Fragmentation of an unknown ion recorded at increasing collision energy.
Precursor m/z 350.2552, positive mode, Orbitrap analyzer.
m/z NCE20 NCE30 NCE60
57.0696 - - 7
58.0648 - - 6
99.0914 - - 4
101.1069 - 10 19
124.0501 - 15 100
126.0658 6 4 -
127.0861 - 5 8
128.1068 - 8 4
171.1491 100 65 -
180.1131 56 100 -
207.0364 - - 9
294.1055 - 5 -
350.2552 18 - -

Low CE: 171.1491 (C9H19N2O+) most intense. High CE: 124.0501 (C5H6N3O+) most intense.
Q: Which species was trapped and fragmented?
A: [M+H]+
Q: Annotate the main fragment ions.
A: 180.1131 C9H14N3O+, 171.1491 C9H19N2O+, 124.0501 C5H6N3O+, 101.1069 C5H13N2+
Q: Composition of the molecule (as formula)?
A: C18H31N5O2
Q: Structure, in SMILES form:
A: CCC(C)n1nc(NC(=O)N2CCCN(C(=O)C(C)C)CC2)cc1C
